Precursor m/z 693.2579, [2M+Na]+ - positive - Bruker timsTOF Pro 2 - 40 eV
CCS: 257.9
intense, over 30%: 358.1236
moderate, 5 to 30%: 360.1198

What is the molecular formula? C13H25N3O3S2. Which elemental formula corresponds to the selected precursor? C26H50N6NaO6S4+. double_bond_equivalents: 3. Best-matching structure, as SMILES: O=C(NCCS(=O)(=O)N1CCSCC1)NC1CCCCC1.
